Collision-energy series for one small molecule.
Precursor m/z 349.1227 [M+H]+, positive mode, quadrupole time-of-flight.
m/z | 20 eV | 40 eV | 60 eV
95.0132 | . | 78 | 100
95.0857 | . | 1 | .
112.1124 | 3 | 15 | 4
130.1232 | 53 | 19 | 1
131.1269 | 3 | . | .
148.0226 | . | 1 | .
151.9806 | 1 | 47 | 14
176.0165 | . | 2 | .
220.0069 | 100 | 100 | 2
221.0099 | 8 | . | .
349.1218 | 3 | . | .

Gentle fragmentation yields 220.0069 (C10H6NO3S+) as the main ion, while stronger fragmentation makes 95.0132 (C5H3O2+) the main ion.
Q: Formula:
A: C17H20N2O4S
Q: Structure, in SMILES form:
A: CC1CN(C(=O)c2ccsc2NC(=O)c2ccco2)CC(C)(C)O1
